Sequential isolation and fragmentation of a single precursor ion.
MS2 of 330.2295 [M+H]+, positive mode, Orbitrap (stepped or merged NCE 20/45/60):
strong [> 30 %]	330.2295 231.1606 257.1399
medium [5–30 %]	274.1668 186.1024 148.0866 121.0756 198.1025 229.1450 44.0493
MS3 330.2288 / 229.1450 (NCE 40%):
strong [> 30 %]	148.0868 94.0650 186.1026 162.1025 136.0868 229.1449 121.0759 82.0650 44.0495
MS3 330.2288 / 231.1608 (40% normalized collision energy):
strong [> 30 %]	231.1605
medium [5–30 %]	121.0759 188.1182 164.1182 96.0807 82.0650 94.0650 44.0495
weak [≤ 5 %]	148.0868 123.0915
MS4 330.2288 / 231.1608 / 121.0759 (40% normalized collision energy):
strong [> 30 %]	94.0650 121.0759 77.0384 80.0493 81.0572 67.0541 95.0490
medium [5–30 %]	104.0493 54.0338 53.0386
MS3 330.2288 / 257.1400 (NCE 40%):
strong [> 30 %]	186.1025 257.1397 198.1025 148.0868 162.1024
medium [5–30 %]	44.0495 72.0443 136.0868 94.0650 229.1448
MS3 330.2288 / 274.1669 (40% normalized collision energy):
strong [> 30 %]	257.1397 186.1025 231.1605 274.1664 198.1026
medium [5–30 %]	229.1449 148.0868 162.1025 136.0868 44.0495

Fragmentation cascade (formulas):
C18H28N5O+, minus C5H11NO gives C13H17N4+
C18H28N5O+, minus C5H9NO gives C13H19N4+, minus C6H10N2 gives C7H9N2+
C18H28N5O+, minus C4H11N gives C14H17N4O+
C18H28N5O+, minus C4H8 gives C14H20N5O+
formula: C18H27N5O
smiles: CC(C)(C)NC(=O)N1CC2CN(c3ccc(C4CC4)nn3)CC2C1
